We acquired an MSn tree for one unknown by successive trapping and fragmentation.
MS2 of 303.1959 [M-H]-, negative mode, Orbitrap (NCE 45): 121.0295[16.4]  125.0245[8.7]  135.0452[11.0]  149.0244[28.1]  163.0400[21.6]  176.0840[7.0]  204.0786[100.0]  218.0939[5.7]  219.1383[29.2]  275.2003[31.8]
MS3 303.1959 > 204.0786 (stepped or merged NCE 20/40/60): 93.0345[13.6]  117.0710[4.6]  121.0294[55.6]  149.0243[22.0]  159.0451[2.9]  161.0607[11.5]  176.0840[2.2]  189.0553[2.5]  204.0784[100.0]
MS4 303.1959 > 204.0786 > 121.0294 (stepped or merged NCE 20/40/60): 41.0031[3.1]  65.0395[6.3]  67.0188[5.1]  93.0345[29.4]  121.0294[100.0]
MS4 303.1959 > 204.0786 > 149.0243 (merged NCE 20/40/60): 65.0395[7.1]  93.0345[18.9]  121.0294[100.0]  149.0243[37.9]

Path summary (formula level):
C19H27O3- -(C7H15)-> C12H12O3- -(C5H7O)-> C7H5O2-
C19H27O3- -(C7H15)-> C12H12O3- -(C4H7)-> C8H5O3-
Question: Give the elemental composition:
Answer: C19H28O3
Question: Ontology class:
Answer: Quinone and hydroquinone lipids
Question: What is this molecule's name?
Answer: Flavoglaucin
Question: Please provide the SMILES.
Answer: CC(C)=CCc1cc(O)c(CCCCCCC)c(C=O)c1O
Question: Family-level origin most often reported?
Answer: Trichocomaceae
